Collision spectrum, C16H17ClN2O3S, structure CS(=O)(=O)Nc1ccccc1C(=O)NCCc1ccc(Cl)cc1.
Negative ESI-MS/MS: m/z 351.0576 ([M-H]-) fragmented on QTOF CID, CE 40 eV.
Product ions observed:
117.046 (rel. 100)
125.016 (rel. 14)
135.056 (rel. 69)
145.040 (rel. 3)
213.034 (rel. 4)
273.080 (rel. 5)
351.058 (rel. 3)
CCS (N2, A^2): 180.4
